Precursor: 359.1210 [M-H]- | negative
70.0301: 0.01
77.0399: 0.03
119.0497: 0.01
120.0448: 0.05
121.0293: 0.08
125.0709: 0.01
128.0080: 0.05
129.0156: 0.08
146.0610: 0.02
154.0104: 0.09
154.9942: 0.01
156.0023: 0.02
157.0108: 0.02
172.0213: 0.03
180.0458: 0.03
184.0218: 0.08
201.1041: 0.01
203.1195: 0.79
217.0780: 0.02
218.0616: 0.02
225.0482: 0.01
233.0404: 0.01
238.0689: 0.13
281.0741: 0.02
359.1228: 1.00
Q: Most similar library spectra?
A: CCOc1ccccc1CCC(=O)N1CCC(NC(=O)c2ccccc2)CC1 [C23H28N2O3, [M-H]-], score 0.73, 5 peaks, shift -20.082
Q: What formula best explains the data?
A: C19H18F2N2O3
Q: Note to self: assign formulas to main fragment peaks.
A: 238.0689 C12H10F2NO2-, 203.1195 C12H15N2O-, 121.0293 C7H5O2-
Q: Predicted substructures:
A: amide, phenol, benzene ring, piperidine, aryl fluoride
Q: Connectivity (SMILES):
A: O=C(NC1CCN(C(=O)c2cc(F)c(O)c(F)c2)CC1)c1ccccc1
Q: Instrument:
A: Bruker timsTOF Pro 2
Q: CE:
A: 40 eV
Q: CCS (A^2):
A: 189.6
